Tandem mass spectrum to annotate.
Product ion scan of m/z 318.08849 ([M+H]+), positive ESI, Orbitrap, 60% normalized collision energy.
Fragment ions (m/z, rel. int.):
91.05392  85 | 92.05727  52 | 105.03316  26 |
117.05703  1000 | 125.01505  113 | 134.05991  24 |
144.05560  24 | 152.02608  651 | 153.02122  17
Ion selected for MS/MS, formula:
C17H17ClNO3+
Which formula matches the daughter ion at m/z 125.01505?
C7H6Cl+
Fragment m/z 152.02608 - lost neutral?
C9H10O3
Motif-indicating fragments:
125.01505 = chlorobenzyl, 105.03316 = benzoyl
Candidate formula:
C17H16ClNO3
Ring/double-bond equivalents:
10
Predicted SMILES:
Cc1c(Cl)cccc1NC(CC(=O)c1ccccc1)C(=O)O
